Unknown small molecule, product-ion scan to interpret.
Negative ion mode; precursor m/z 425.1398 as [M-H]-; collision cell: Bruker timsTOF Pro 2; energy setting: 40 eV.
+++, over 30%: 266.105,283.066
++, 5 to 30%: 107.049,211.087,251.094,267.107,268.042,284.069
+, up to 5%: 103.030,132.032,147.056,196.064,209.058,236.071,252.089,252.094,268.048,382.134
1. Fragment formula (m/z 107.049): C7H7O-
2. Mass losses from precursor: CHNO (isocyanic acid) to 382.134
3. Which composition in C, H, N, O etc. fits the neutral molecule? C20H22N6O3S
4. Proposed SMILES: COc1ccc(-n2c(SC(C(=O)NC(N)=O)C(C)C)nnc2-c2ccncc2)cc1
